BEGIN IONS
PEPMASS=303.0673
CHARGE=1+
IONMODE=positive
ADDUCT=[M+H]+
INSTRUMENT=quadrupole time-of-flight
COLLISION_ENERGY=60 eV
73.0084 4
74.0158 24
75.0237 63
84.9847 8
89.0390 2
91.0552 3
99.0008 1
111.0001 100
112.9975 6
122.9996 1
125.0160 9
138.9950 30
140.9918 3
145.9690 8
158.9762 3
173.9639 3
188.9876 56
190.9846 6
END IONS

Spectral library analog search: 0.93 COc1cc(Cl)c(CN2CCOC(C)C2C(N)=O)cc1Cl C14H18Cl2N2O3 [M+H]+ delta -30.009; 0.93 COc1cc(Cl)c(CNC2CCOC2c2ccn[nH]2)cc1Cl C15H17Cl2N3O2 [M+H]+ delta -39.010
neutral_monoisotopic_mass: 302.0589
Predicted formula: C13H16Cl2N2O2
Signature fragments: 125.0160 = chlorobenzyl; 91.0552 = benzyl/tropylium
How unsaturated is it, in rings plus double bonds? 6
Top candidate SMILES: COc1cc(Cl)c(CN2CCC(C(N)=O)C2)cc1Cl
